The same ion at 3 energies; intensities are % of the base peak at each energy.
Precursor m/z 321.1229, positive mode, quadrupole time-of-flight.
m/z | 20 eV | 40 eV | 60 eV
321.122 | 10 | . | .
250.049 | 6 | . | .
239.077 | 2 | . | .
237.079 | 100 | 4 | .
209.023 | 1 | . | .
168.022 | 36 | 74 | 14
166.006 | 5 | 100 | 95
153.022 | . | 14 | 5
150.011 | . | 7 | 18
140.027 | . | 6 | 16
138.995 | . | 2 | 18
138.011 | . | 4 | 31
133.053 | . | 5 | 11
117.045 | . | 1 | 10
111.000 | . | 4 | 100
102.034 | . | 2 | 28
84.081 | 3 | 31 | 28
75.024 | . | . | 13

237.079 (C12H14ClN2O+) dominates at low energy and 111.000 (C6H4Cl+) at high energy.
What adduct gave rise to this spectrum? [M+H]+
What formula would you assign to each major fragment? 237.079 C12H14ClN2O+; 168.022 C8H7ClNO+; 166.006 C8H5ClNO+; 153.022 C7H6ClN2+; 150.011 C8H5ClN+; 140.027 C7H7ClN+; 138.995 C7H4ClO+; 138.011 C7H5ClN+
Proposed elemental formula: C14H17ClN6O
Give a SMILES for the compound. c1(CNc2ccc(Cl)cc2C(=O)N2CCCC2)nnnn1C
